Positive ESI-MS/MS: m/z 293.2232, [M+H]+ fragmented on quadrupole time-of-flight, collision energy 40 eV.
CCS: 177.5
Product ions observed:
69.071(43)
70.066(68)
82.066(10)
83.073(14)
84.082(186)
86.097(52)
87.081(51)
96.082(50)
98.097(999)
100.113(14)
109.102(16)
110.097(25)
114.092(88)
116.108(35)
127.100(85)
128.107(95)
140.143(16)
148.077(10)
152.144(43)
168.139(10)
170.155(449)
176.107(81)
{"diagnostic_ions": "84.082 = tetrahydropyridinium (piperidine type)", "formula": "C17H28N2O2", "rdbe": "5", "groups": "alcohol, methoxy, tertiary amine, aniline nitrogen, benzene ring, piperidine", "smiles": "COc1cccc(NC2CCN(CC(O)C(C)C)CC2)c1", "name": "1-{4-[(3-methoxyphenyl)amino]piperidin-1-yl}-3-methylbutan-2-ol"}
